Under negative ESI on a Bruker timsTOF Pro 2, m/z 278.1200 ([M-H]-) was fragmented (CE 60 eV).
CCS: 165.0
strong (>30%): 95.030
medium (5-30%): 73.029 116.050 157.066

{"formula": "C15H18FNO3", "smiles": "CC(C(=O)O)N(C(=O)CCc1ccccc1F)C1CC1"}
